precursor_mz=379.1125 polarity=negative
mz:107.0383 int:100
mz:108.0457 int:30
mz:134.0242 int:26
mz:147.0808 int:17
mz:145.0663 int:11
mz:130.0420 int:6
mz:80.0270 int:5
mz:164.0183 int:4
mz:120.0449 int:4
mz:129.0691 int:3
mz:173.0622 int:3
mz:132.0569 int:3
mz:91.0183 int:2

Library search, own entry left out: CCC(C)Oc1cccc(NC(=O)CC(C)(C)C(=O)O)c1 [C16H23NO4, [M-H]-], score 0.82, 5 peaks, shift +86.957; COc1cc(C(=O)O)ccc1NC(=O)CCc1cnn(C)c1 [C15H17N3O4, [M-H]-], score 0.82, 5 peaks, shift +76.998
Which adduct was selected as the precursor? [M-H]-
Based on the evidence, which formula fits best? C21H20N2O3S
2D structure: O=C(CC1CCOc2ccccc21)Nc1cccc(OCc2cscn2)c1
MS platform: Bruker timsTOF Pro 2
Energy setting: 60 eV
Collision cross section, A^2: 196.5
